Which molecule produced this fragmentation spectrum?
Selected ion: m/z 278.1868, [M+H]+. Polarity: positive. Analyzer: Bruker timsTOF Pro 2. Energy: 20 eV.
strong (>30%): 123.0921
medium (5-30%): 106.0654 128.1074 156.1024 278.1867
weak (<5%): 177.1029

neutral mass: 277.1790
precursor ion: C15H24N3O2+
formula: C15H23N3O2
rdbe: 6
groups: amide; pyridine
smiles: CC(NC(=O)C(C)(C)C)C(=O)NC(C)c1ccccn1
